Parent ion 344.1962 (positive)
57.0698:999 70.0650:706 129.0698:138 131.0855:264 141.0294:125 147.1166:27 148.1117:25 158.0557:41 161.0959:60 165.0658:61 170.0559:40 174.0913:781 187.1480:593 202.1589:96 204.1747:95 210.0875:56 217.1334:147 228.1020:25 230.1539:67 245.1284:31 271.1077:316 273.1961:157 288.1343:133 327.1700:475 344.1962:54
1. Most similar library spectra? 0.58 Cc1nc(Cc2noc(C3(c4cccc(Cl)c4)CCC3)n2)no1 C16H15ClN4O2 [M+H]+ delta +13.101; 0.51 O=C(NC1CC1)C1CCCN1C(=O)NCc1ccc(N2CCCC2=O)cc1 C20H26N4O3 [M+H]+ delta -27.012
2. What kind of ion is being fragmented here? [M+H]+
3. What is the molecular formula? C19H25N3O3
4. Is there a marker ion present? 70.0650 = pyrrolinium (proline/pyrrolidine immonium), 57.0698 = butyl cation
5. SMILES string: C1(=O)NC(=O)C(CC(=O)N2CCCC2c2ccc(C(C)(C)C)cc2)N1
6. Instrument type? Orbitrap ID-X
7. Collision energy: NCE 30%
